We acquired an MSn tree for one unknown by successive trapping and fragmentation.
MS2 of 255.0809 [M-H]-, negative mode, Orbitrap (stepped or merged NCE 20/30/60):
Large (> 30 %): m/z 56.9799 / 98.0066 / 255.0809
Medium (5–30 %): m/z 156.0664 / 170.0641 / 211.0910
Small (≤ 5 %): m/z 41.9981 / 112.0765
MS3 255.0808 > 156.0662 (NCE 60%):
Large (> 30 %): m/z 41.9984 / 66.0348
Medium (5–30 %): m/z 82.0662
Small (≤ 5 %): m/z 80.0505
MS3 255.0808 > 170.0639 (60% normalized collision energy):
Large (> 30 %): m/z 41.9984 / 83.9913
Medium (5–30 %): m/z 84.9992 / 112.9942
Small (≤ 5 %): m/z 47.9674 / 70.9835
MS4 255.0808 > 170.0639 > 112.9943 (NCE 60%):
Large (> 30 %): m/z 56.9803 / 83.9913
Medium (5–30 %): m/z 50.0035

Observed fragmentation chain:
C11H15N2O3S- -(C4H5NS)-> C7H10NO3-
What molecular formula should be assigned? C11H16N2O3S
Inferred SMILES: Cc1ncc(C(=O)NC(CC(C)C)C(=O)O)s1
